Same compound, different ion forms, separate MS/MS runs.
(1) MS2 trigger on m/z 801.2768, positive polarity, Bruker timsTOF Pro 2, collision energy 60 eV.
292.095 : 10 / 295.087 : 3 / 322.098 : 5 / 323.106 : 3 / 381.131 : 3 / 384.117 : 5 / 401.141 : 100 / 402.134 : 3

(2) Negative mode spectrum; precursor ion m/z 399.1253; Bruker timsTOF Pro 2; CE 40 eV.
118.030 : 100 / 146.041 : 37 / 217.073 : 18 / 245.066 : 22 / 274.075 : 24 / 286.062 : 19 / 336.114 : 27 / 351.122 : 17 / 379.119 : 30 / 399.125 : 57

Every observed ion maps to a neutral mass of 400.1348 from 801.2768 as [2M+H]+; 400.1326 from 399.1253 as [M-H]-.
{"formula": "C23H17FN4O2", "fragments": "from the [M-H]- precursor, 379.119 C23H15N4O2-, 336.114 C22H14N3O-, 274.075 C17H10N2O2-, 146.041 C9H5FN-, 118.030 C7H4NO-", "smiles": "O=C1c2[nH]nc(-c3ccccc3O)c2C(c2ccccc2F)N1Cc1ccncc1"}
